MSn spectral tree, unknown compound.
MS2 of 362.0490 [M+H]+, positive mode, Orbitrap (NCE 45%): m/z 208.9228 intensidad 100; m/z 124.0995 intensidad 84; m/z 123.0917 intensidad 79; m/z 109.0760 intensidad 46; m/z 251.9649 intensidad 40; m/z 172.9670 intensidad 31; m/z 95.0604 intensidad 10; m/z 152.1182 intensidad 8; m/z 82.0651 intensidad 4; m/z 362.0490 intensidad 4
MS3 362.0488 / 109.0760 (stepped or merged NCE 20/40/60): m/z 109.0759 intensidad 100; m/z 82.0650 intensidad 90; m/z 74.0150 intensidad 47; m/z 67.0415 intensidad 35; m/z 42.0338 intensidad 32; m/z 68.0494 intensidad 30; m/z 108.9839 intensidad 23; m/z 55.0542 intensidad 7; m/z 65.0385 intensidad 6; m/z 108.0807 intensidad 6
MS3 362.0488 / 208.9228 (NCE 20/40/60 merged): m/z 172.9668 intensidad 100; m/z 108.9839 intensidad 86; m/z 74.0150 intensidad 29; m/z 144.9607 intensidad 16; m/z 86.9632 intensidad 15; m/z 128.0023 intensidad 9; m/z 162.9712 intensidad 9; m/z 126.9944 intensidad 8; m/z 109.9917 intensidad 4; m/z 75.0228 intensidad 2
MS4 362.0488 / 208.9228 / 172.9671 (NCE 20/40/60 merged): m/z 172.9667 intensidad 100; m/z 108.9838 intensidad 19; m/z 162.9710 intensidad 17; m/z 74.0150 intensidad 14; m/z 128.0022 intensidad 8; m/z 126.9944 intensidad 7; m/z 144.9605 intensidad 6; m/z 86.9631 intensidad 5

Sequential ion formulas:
C14H18Cl2N3O2S+, minus C8H9Cl2NO2S gives C6H9N2+
C14H18Cl2N3O2S+, minus C8H15N3 gives C6H3Cl2O2S+
Formula: C14H17Cl2N3O2S
Smiles: CCn1ncc(CN(C)S(=O)(=O)c2cc(Cl)ccc2Cl)c1C
